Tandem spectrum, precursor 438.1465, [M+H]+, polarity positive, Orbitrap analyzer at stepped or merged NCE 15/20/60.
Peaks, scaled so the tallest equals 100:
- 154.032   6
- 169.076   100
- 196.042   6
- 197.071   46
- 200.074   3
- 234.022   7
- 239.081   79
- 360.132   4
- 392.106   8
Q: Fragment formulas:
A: 392.106 C21H18N3O3S+, 239.081 C14H11N2O2+, 234.022 C11H8NO3S+, 197.071 C12H9N2O+, 196.042 C9H10NO2S+, 169.076 C11H9N2+, 154.032 C7H8NOS+
Q: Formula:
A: C23H23N3O4S
Q: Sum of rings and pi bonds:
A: 14
Q: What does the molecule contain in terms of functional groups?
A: ester, amide, lactam, aniline nitrogen, benzene ring, thiophene
Q: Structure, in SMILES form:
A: CCOC(=O)c1c(NC(=O)CC2Nc3cccc4cccc(c34)NC2=O)sc(C)c1C
